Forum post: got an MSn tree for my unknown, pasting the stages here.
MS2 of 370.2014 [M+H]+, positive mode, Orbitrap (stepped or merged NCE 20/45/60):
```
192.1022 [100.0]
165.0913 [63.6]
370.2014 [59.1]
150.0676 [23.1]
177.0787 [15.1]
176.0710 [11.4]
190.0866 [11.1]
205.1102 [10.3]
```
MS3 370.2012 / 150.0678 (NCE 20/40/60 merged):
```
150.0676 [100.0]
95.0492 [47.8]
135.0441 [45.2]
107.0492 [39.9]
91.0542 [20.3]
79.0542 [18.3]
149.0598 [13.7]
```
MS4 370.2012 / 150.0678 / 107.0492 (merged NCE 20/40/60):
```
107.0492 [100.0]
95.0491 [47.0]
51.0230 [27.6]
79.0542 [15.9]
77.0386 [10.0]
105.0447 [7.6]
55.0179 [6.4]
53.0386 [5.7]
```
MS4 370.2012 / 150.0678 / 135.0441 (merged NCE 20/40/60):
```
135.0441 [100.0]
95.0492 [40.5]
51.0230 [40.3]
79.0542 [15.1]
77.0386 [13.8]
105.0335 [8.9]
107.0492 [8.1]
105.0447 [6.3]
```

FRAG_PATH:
C22H28NO4+, minus C13H18NO2 gives C9H10O2+, minus C2H3O gives C7H7O+
C22H28NO4+, minus C13H18NO2 gives C9H10O2+, minus CH3 gives C8H7O2+
What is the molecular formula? C22H27NO4. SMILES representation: COc1cc2c(cc1OC)C1C(C)c3ccc(OC)c(OC)c3CN1CC2. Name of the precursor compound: Corydaline. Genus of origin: Corydalis.
